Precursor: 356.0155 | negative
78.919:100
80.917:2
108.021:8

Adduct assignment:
[M-H]-
Formula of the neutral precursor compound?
C14H16BrNO5
Which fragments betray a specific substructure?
78.919 = bromide
Elucidated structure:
COc1cc(Br)c(CNC(=O)C2CC2C(=O)O)cc1OC
MS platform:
Bruker timsTOF Pro 2
Energy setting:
60 eV
CCS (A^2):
173.0
